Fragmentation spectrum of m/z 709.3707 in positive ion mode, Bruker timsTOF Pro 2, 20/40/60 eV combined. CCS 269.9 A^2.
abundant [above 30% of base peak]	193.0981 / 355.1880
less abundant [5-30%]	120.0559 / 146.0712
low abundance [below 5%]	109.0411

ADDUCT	[2M+H]+
FORMULA	C18H22N6O2
GROUPS	amide, pyridine, pyrazole
SMILES	N(C(=O)c1cnn(C2CCOCC2)c1C)C(C)c1nnc2ccccn12
NAME	5-methyl-1-(oxan-4-yl)-N-(1-{[1,2,4]triazolo[4,3-a]pyridin-3-yl}ethyl)-1H-pyrazole-4-carboxamide
